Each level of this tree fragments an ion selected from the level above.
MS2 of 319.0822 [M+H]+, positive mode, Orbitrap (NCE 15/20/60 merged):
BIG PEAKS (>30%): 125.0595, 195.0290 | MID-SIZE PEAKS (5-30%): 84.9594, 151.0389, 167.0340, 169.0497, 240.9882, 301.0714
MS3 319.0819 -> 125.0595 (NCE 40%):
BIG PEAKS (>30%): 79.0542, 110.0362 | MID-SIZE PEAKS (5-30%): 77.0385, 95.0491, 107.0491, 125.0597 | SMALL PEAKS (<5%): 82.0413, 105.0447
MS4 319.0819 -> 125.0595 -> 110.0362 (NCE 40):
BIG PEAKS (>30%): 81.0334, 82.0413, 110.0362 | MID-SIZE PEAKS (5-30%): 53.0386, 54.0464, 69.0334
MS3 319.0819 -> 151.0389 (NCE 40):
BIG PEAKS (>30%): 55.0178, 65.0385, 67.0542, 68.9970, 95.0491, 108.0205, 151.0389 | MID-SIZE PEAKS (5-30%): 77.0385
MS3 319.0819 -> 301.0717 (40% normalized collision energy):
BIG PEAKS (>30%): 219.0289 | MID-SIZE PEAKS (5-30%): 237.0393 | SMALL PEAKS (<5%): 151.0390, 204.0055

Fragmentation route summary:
C16H15O7+ -(C9H6O5)-> C7H9O2+ -(CH3)-> C6H6O2+
C16H15O7+ -(C8H8O4)-> C8H7O3+
C16H15O7+ -(H2O)-> C16H13O6+
FORMULA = C16H14O7
SMILES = COC(=O)c1cc(O)cc(O)c1C(=O)c1c(O)cc(C)cc1O
NAME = methyl 2-(2,6-dihydroxy-4-methylbenzoyl)-3,5-dihydroxybenzoate
